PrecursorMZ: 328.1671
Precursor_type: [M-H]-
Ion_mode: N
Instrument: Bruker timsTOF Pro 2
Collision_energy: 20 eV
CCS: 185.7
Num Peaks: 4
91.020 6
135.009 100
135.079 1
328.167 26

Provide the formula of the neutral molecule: C18H23N3O3. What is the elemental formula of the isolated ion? C18H22N3O3-. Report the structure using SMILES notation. Cc1cc(C)n(CC2CCN(C(=O)c3c(O)cccc3O)CC2)n1. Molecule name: 2-{4-[(3,5-dimethyl-1H-pyrazol-1-yl)methyl]piperidine-1-carbonyl}benzene-1,3-diol.
